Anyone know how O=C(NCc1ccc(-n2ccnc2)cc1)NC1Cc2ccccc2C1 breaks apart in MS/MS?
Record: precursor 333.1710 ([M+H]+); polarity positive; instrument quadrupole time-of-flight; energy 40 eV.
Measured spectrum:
large (over 30%): 200.083 [C11H10N3O+] | medium (5 to 30%): 158.085 [C10H10N2+] 174.103 [C10H12N3+] | small (up to 5%): 157.077 [C10H9N2+]
